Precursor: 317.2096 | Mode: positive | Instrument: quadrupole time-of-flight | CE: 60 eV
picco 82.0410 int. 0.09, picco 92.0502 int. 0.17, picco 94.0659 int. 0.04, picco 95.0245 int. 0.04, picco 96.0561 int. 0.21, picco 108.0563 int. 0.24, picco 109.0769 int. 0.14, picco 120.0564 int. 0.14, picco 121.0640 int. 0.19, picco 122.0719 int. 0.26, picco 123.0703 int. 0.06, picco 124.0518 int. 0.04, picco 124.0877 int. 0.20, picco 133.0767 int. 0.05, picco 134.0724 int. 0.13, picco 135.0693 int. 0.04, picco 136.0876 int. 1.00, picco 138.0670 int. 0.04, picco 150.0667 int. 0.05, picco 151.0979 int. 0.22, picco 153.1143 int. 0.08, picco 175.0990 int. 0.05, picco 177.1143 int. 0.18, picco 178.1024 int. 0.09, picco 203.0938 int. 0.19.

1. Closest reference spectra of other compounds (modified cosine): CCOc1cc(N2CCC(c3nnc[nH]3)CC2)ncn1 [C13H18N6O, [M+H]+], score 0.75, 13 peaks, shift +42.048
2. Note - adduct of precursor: [M+H]+
3. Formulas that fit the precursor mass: C15H28F4O2 (-0.7 ppm), C8H26ClFN10 (+2.8 ppm), C16H24N6O (+3.7 ppm); 16 CHNOPSFCl formulas within 10 ppm
4. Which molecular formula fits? C16H24N6O
5. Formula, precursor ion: C16H25N6O+
6. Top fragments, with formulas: 136.0876 C7H10N3+, 122.0719 C6H8N3+, 108.0563 C5H6N3+
7. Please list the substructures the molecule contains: piperidine, pyrimidine
8. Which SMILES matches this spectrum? N1(c2cc(OCC)ncn2)CCCC(c2nncn2C(C)C)C1
9. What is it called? 4-ethoxy-6-{3-[4-(propan-2-yl)-4H-1,2,4-triazol-3-yl]piperidin-1-yl}pyrimidine
